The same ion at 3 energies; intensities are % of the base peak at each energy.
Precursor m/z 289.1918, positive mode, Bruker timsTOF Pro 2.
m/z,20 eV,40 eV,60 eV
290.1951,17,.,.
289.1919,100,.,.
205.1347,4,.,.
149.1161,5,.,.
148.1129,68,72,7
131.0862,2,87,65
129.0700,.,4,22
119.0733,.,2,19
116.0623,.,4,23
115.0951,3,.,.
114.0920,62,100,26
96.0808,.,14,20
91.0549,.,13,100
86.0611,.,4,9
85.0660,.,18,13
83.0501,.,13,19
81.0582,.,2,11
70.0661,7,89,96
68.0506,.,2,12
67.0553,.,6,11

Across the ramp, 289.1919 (C17H25N2O2+) is the base peak at the low end and 91.0549 (C7H7+) at the high end.
1. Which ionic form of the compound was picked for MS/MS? [M+H]+
2. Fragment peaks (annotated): 148.1129 C10H14N+; 131.0862 C10H11+; 129.0700 C10H9+; 119.0733 C8H9N+; 116.0623 C9H8+; 114.0920 C6H12NO+; 96.0808 C6H10N+; 91.0549 C7H7+
3. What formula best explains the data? C17H24N2O2
4. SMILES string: CC1c2ccccc2CCN1C(=O)CNCC1CCCO1
